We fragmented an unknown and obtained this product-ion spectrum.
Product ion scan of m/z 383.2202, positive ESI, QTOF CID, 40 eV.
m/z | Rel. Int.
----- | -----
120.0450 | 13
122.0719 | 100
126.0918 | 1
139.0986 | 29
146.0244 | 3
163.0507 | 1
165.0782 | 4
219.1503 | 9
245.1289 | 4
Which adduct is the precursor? [M+H]+. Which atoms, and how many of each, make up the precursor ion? C20H27N6O2+. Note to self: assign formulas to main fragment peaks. 245.1289 C14H17N2O2+; 219.1503 C13H19N2O+; 139.0986 C6H11N4+; 122.0719 C6H8N3+; 120.0450 C7H6NO+. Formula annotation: C20H26N6O2. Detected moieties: amide, urea, benzene ring. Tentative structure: O=C(Nc1ccc(C(=O)N2CCCCCC2)cc1)NC1CCCn2ncnc21. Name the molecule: 1-[4-(azepane-1-carbonyl)phenyl]-3-{5H,6H,7H,8H-[1,2,4]triazolo[1,5-a]pyridin-8-yl}urea.
